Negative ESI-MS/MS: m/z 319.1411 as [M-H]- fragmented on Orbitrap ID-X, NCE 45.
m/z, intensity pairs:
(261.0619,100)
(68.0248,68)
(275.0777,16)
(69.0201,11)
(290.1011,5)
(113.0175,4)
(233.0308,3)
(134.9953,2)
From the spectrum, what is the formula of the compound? C15H20N4O4. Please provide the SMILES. CCOc1cc(C(=O)Nn2cnnc2)cc(OCC)c1OCC.
